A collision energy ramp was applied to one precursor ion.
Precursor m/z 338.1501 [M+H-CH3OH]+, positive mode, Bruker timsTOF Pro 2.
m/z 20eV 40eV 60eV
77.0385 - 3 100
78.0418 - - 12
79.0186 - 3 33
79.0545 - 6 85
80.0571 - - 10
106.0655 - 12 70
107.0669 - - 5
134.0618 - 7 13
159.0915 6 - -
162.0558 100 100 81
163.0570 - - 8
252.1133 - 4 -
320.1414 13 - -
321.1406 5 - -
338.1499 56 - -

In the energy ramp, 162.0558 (C9H8NO2+) starts as the base peak and 77.0385 (C6H5+) ends as it.
1. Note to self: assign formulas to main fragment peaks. 320.1414 C19H18N3O2+, 162.0558 C9H8NO2+, 134.0618 C8H8NO+, 106.0655 C7H8N+, 79.0545 C6H7+, 77.0385 C6H5+
2. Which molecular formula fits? C20H23N3O4
3. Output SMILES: C1CCC(=O)N1c1ccccc1NC(=O)c1[nH]c(CC)c(C(=O)OC)c1C
